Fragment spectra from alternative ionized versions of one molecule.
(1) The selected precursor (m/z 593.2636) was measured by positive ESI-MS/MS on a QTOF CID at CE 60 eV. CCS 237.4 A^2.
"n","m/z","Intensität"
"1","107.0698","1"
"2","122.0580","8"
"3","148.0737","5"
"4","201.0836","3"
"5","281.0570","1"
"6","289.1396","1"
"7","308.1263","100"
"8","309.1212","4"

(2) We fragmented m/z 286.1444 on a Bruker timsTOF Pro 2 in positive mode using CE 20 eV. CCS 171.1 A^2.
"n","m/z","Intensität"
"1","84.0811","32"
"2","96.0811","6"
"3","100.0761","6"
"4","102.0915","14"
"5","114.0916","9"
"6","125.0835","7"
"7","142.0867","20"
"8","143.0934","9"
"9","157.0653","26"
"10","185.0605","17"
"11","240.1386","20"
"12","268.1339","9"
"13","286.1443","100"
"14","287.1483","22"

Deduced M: 285.1372 from 593.2636 as [2M+Na]+, 285.1371 from 286.1444 as [M+H]+.
{"formula": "C17H19NO3", "fragments": "from the [M+H]+ precursor, 240.1386 C16H18NO+, 185.0605 C12H9O2+, 157.0653 C11H9O+, 142.0867 C7H12NO2+, 84.0811 C5H10N+", "smiles": "C1C(O)CCCN1C(=O)COc1ccc2ccccc2c1"}
